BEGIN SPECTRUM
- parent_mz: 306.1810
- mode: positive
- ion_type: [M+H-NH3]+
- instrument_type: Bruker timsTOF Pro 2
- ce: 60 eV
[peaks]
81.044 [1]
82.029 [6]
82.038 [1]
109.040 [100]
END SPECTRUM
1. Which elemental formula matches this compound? C16H26N4O3
2. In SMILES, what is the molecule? CCC(CC)n1ncc(C(=O)N2CC(OC)CC2C(N)=O)c1C
